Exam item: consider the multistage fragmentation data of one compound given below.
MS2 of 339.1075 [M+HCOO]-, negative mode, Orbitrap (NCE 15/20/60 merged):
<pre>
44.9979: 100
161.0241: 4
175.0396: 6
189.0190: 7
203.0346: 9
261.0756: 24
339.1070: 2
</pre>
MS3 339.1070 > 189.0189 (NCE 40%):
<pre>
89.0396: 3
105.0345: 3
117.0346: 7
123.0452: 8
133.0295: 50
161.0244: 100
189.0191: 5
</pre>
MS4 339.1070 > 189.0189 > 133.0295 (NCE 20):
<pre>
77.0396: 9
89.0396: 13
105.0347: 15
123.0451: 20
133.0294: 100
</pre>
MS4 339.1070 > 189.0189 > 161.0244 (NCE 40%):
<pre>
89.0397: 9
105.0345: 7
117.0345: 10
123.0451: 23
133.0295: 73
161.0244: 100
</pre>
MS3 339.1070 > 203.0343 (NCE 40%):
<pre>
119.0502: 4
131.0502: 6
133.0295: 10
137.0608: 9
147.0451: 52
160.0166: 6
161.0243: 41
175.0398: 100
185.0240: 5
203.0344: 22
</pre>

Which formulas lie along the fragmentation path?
C16H19O8- -(C6H14O4)-> C10H5O4- -(C2O2)-> C8H5O2-
C16H19O8- -(C6H14O4)-> C10H5O4- -(CO)-> C9H5O3-
C16H19O8- -(C5H12O4)-> C11H7O4-
Q: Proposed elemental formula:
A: C15H18O6
Q: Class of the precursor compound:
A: Phenylpropanoids and polyketides > Coumarins and derivatives
Q: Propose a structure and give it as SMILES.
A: COc1cc2oc(=O)ccc2cc1C(O)C(O)C(C)(C)O
Q: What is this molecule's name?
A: Angelitriol
